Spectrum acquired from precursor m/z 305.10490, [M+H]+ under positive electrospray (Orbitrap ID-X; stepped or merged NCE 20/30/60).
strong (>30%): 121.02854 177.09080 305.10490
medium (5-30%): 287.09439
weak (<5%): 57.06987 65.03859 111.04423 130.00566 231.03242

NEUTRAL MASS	304.0979
PRECURSOR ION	C16H18ClN2O2+
FRAGMENTS	287.09439 C16H16ClN2O+, 177.09080 C11H13O2+, 121.02854 C7H5O2+
NEUTRAL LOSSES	H2O (water) to 287.09439
DIAGNOSTIC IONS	57.06987 = butyl cation
FORMULA	C16H17ClN2O2
RDBE	9
GROUPS	amide, benzene ring, pyridine, aryl chloride
SMILES	CCCCOc1ccc(C(=O)Nc2ccc(Cl)cn2)cc1
